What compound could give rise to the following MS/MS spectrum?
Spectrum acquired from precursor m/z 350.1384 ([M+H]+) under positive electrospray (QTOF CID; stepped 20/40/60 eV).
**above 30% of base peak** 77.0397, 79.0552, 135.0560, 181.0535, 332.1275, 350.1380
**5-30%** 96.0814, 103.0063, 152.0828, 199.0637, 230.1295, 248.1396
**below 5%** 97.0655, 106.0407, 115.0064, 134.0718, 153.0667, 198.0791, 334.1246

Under [M+H]+, neutral M equals 350.1384 - 1.0073 = 349.1311 Da.
72 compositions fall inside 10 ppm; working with C16H20ClN5O2 (+1.6 ppm; RDBE 9).
Breaking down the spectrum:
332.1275 C16H19ClN5O+, loss of water (H2O)
248.1396 C13H18N3O2+, loss of C3H3ClN2
230.1295 C13H16N3O+, loss of C3H5ClN2O
181.0535 C9H10ClN2+, loss of C7H11N3O2
135.0560 C7H7N2O+, loss of C9H14ClN3O
103.0063 C3H4ClN2+, loss of C13H17N3O2
96.0814 C6H10N+, loss of C10H11ClN4O2
79.0552 C6H7+, loss of C10H14ClN5O2
77.0397 C6H5+, loss of C10H16ClN5O2
Taken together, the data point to O=C(NC1CC(Cn2cc(Cl)cn2)CC1O)c1cc(C2CC2)[nH]n1 (C16H20ClN5O2).
Caveat: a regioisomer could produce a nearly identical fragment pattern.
